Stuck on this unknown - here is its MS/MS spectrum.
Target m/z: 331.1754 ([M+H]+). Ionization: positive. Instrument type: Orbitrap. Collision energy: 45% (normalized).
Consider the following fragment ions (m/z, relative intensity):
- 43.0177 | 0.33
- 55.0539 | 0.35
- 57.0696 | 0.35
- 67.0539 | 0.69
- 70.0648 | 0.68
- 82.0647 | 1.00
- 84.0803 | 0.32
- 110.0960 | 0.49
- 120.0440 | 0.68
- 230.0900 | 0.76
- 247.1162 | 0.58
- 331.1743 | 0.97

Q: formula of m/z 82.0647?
C5H8N+
Empirical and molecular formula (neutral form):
C17H22N4O3
Sum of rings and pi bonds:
9
Tentative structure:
Cc1ccc(OCC2CCN(C(=O)Cc3c(C)noc3C)C2)nn1
